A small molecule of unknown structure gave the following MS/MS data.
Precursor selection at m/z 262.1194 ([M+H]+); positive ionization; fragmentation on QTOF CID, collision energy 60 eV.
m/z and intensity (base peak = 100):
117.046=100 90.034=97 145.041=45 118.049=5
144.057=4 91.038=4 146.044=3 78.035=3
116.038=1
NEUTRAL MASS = 261.1113
PRECURSOR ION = C13H16N3O3+
FRAGMENTS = 145.041 C8H5N2O+, 144.057 C8H6N3+, 117.046 C7H5N2+, 90.034 C6H4N+
FORMULA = C13H15N3O3
NAME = (2R)-2-({imidazo[1,2-a]pyridin-2-yl}formamido)-3-methylbutanoic acid
SMILES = CC(C)C(NC(=O)c1cn2ccccc2n1)C(=O)O
